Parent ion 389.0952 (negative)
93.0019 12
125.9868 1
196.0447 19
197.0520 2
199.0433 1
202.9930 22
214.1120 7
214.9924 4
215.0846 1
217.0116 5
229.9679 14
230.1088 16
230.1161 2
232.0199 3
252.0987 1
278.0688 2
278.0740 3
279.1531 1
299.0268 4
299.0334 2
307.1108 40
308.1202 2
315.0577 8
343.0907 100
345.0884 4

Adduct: [M+HCOO]-
Neutral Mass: 344.0961
Candidate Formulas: C15H21ClN2O3S (+2.5 ppm), C14H20ClF3O4 (-9.4 ppm), C13H20ClF3N2OS (+9.6 ppm); 95 CHNOPSFCl formulas within 10 ppm
Formula: C15H21ClN2O3S
Fragments: 343.0907 C15H20ClN2O3S-, 307.1108 C15H19N2O3S-, 229.9679 C8H5ClNO3S-, 196.0447 C9H10NO2S-, 93.0019 C2H5O2S-
Neutral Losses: CH2O2 (formic acid from the adduct) to 343.0907
Rdbe: 6
Smiles: CCS(=O)(=O)c1cc(Cl)cc(CNC(=O)C2CCCN2C)c1
Instrument: Bruker timsTOF Pro 2
Collision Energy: 40 eV
Ccs: 187.0
